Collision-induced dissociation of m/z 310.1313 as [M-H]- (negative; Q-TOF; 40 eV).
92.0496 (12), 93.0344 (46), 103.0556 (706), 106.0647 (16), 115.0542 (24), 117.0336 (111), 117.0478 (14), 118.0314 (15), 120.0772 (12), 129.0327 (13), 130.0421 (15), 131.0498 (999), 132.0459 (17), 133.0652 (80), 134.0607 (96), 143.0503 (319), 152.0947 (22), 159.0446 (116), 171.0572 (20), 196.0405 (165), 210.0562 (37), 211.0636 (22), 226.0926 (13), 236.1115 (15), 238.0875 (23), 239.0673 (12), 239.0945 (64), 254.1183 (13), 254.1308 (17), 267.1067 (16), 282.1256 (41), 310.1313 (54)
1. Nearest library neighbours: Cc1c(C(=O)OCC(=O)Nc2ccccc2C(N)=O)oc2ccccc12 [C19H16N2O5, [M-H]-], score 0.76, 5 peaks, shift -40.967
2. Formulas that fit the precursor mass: C16H17N5O2 (+1.1 ppm), C12H22FNO7 (+1.8 ppm), C11H23FN3O4P (-7.9 ppm); 27 CHNOPSFCl formulas within 10 ppm
3. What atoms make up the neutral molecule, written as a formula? C16H17N5O2
4. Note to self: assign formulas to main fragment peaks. 159.0446 C10H7O2-; 143.0503 C10H7O-; 131.0498 C9H7O-; 117.0336 C8H5O-; 103.0556 C8H7-
5. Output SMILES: Cc1c(C(=O)N2CCCC(c3nnn[nH]3)C2)oc2ccccc12
